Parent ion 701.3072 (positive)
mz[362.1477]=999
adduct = [2M+Na]+
neutral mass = 339.1583
formula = C19H21N3O3
fragments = 362.1477 C19H21N3NaO3+
instrument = Bruker timsTOF Pro 2
collision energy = stepped 20/40/60 eV
ccs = 289.9
